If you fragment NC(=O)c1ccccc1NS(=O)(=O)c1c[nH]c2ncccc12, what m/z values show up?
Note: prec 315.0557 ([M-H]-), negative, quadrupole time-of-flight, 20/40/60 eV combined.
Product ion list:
S > 30 %: m/z 116.0380 / 117.0458 / 197.0028 / 315.0555
M 5–30 %: m/z 115.0301 / 132.0331 / 180.0001
W ≤ 5 %: m/z 79.9578 / 133.0408 / 134.0489
Collision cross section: 167.4
